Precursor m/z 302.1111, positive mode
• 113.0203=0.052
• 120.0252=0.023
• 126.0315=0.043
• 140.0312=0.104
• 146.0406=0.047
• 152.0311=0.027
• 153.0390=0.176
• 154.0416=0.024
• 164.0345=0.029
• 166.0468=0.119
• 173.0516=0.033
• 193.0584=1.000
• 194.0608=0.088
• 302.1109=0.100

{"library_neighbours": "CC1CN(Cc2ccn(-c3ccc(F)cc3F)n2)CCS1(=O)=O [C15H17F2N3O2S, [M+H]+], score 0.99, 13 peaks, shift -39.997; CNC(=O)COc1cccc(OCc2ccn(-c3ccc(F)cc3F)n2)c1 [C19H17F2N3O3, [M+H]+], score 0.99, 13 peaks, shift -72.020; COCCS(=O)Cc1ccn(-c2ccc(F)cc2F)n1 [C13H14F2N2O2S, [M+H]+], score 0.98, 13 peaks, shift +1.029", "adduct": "[M+H]+", "formula": "C16H13F2N3O", "precursor_ion": "C16H14F2N3O+", "smiles": "Cc1ccn(Cc2ccn(-c3ccc(F)cc3F)n2)c(=O)c1", "instrument": "Bruker timsTOF Pro 2", "collision_energy": "stepped 20/40/60 eV", "ccs": "165.8"}
